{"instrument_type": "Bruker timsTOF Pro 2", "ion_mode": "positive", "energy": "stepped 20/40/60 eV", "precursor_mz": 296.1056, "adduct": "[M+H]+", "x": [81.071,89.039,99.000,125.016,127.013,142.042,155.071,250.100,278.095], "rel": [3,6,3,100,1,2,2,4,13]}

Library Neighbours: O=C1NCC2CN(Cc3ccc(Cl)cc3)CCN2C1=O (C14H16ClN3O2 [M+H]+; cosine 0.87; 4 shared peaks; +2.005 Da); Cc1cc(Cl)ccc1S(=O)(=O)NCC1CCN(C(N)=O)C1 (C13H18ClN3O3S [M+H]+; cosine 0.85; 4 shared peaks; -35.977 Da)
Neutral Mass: 295.0975
Candidate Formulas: C15H18ClNO3 (+2.7 ppm), C13H14FN3O4 (+5.0 ppm), C11H16F3N3OS (+5.8 ppm); 36 CHNOPSFCl formulas within 10 ppm
Formula: C15H18ClNO3
Precursor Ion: C15H19ClNO3+
Fragments: 278.095 C15H17ClNO2+; 250.100 C14H17ClNO+; 125.016 C7H6Cl+; 89.039 C7H5+
Smiles: O=C(O)C1CCCC(C(=O)NCc2ccccc2Cl)C1
Name: 3-{[(2-chlorophenyl)methyl]carbamoyl}cyclohexane-1-carboxylic acid
